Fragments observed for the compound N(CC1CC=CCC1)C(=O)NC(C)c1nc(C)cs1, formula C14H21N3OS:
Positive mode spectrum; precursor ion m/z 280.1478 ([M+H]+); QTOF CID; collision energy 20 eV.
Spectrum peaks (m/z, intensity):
LARGE (>30%) | 143.0640 126.0376
MEDIUM (5-30%) | 169.0436 112.1123
SMALL (<5%) | 280.1479 145.0608
Ion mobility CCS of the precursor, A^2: 169.5
